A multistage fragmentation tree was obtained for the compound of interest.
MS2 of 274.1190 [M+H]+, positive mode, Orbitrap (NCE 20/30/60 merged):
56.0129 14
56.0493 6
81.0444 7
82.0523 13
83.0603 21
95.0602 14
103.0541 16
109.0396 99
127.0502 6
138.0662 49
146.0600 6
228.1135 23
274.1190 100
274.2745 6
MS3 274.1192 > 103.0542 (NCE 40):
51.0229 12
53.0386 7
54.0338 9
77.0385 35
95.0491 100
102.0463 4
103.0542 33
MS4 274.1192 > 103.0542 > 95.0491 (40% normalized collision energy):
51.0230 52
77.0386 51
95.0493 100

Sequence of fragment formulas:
C14H16N3O3+ -(C6H9N3O3)-> C8H7+
Question: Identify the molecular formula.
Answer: C14H15N3O3
Question: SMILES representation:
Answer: Cn1nccc1C(=O)NCC(C(=O)O)c1ccccc1
